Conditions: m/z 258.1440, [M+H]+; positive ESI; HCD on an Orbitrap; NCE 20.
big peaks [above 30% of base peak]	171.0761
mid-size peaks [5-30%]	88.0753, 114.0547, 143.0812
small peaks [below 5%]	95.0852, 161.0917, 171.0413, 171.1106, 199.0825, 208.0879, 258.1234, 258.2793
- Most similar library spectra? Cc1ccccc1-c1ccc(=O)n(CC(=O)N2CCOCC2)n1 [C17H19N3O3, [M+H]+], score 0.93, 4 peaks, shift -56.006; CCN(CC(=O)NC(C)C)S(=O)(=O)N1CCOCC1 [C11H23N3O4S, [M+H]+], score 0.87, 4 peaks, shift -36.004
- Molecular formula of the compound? C11H19N3O4
- Connectivity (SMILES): O=C(CNC(=O)N1CCOCC1)N1CCOCC1
- Name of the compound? N-[2-(morpholin-4-yl)-2-oxoethyl]morpholine-4-carboxamide
